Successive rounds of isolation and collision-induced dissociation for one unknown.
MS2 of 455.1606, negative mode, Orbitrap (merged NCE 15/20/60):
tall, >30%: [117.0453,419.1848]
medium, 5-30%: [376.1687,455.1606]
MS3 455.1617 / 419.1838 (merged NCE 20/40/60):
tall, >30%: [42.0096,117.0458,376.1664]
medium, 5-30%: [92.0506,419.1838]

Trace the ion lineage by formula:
C22H24ClN6O3-, minus ClH gives C22H23N6O3-
- Which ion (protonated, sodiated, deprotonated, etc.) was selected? [M+Cl]-
- Empirical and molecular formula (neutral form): C22H24N6O3
- Enter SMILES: COc1ccc(C2C(C(=O)NCc3nnnn3-c3ccccc3)CCC(=O)N2C)cc1
